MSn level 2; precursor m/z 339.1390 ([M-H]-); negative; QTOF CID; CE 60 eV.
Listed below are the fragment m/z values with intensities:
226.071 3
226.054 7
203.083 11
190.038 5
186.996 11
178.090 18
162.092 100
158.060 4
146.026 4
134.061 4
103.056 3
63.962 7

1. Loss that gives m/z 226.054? C6H11NO
2. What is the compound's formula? C16H24N2O4S
3. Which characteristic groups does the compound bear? amide, methoxy, sulfonamide, benzene ring
4. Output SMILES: CCN(C)C(=O)c1cccc(S(=O)(=O)NC2CCC2COC)c1
